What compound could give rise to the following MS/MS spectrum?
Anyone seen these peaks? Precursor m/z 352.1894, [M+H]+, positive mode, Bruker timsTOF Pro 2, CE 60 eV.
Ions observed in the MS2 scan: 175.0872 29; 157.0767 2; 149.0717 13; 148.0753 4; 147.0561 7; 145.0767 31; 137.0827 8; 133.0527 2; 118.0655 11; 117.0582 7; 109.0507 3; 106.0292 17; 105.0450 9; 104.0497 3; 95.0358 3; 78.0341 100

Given [M+H]+, one obtains M = 352.1894 - 1.0073 = 351.1821 Da.
With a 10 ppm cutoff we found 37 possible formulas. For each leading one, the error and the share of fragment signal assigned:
C15H22FN7O2 +0.6 ppm, 100%
C16H26N5O2P -0.8 ppm, 100%
C17H26ClN5O -1.3 ppm, 100%
C18H21N7O +3.9 ppm, 100%
C17H25N3O5 +7.7 ppm, 100%
Product-ion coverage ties C18H21N7O with C17H25N3O5; formula assigned as C18H21N7O (+3.9 ppm, RDBE 12).
Can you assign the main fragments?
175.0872 C10H11N2O+, loss of C8H11N5
149.0717 C8H9N2O+, loss of C10H13N5
148.0753 C9H10NO+, loss of C9H12N6
147.0561 C8H7N2O+, loss of C10H15N5
145.0767 C9H9N2+, loss of C9H13N5O
106.0292 C6H4NO+, loss of C12H18N6
105.0450 C6H5N2+, loss of C12H17N5O
78.0341 C5H4N+, loss of C13H18N6O
Substructures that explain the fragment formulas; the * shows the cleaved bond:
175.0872 *CCN(CC*)C(=O)c1ccccn1
106.0292 *C(=O)c1ccccn1
78.0341 *c1ccccn1
The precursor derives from 1-{5-propyl-[1,2,4]triazolo[1,5-a]pyrimidin-7-yl}-4-(pyridine-2-carbonyl)piperazine (C18H21N7O), SMILES CCCc1cc(N2CCN(C(=O)c3ccccn3)CC2)n2ncnc2n1.
